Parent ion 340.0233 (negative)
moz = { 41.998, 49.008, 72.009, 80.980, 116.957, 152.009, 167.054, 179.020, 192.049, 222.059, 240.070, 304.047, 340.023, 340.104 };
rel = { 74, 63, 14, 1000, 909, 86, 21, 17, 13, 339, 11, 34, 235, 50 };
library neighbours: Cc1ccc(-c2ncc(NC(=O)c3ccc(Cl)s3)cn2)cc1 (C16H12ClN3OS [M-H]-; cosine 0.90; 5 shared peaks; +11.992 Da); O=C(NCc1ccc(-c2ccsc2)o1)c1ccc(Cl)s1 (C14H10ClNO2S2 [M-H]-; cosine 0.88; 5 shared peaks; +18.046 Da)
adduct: [M-H]-
neutral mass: 341.0311
candidate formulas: C9H8F4N5O3P (+1.4 ppm), C15H16ClNO2S2 (-1.5 ppm), C9H13Cl2F4N3O2 (-4.5 ppm); 58 CHNOPSFCl formulas within 5 ppm
formula: C15H16ClNO2S2
fragments: 304.047 C15H14NO2S2-; 222.059 C11H12NO2S-; 116.957 C4H2ClS-; 80.980 C4HS-; 41.998 CNO-
neutral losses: ClH (hydrogen chloride) to 304.047
groups: amide, thiophene, aryl chloride
smiles: O=C(NCC1(c2ccsc2)CCOCC1)c1ccc(Cl)s1
instrument: Orbitrap ID-X, MSn scans merged into one pseudo-MS2
collision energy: merged NCE 20/30/40/60
